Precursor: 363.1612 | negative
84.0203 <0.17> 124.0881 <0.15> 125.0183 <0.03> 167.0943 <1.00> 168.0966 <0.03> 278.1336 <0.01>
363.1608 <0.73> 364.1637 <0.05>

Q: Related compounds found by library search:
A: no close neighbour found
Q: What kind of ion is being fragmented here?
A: [M-H]-
Q: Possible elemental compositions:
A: C16H24N6O2S (+0.9 ppm), C21H29FS2 (-2.7 ppm), C10H27Cl2FN8O (+4.4 ppm), C9H24F3N8O2P (-7.5 ppm), C16H29O7P (+9.3 ppm); 72 CHNOPSFCl formulas within 10 ppm
Q: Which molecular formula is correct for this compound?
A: C16H24N6O2S
Q: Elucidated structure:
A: c1n[nH]c(=O)n1C1CCN(C(=O)Nc2sc(C)nc2CC(C)C)CC1
Q: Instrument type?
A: Bruker timsTOF Pro 2
Q: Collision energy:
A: stepped 20/40/60 eV
Q: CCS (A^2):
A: 192.4
